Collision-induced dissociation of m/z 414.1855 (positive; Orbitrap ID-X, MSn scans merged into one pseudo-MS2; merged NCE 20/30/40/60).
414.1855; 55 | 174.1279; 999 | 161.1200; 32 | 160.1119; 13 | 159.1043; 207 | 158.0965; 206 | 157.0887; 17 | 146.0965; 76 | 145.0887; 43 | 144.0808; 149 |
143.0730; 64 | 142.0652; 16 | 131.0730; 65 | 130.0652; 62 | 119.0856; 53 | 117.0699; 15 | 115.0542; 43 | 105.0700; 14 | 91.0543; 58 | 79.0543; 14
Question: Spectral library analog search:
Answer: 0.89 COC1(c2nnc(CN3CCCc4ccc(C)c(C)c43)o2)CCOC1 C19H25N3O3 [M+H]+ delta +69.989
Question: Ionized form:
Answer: [M+H]+
Question: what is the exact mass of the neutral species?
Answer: 413.1773
Question: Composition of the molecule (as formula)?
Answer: C22H27N3O3S
Question: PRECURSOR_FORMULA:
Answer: C22H28N3O3S+
Question: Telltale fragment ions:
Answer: 91.0543 = benzyl/tropylium
Question: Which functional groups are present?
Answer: amide, aniline nitrogen, sulfonamide, benzene ring
Question: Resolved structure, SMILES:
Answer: Cc1cc(C)c2c(c1)N(CC(=O)N1c3ccc(S(N)(=O)=O)cc3CC1C)CCC2
